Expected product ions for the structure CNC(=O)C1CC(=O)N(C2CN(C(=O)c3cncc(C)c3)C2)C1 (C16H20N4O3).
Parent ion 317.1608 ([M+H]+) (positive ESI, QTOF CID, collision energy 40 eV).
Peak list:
mz,intensity,formula
92.0499,29,C6H6N+
93.0573,13,C6H7N+
94.0651,9,C6H8N+
96.0810,6,C6H10N+
106.0656,5,C7H8N+
114.0554,5,C5H8NO2+
119.0608,5,C7H7N2+
120.0448,31,C7H6NO+
121.0764,14,C7H9N2+
122.0605,15,C7H8NO+
126.0552,28,C6H8NO2+
131.0608,6,C8H7N2+
140.0709,14,C7H10NO2+
149.0713,100,C8H9N2O+
175.0869,15,C10H11N2O+
199.1081,9,
